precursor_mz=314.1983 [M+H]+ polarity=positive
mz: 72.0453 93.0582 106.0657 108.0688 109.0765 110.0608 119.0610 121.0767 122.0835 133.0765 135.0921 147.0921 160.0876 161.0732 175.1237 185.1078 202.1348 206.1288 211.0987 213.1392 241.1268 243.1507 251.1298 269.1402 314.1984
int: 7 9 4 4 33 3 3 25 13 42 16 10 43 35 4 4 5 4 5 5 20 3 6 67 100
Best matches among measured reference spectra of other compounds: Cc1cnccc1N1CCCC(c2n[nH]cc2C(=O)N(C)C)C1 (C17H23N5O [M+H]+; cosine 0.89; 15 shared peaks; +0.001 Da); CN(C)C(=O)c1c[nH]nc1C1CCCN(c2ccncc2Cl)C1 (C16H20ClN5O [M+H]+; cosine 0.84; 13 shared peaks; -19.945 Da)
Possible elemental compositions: C17H23N5O (+2.4 ppm), C16H28ClN3O (-3.4 ppm), C14H27N5OS (-8.3 ppm); 16 CHNOPSFCl formulas within 10 ppm
Which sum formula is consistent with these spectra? C17H23N5O
Annotated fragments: 269.1402 C15H17N4O+, 160.0876 C9H10N3+, 133.0765 C8H9N2+
Which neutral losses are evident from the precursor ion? C2H7N (dimethylamine or ethylamine) to 269.1402
Give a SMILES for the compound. Cc1cc(N2CCCC(c3n[nH]cc3C(=O)N(C)C)C2)ccn1
Identify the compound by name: N,N-dimethyl-3-[1-(2-methylpyridin-4-yl)piperidin-3-yl]-1H-pyrazole-4-carboxamide
Instrument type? Bruker timsTOF Pro 2
CE: 40 eV
CCS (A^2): 174.8
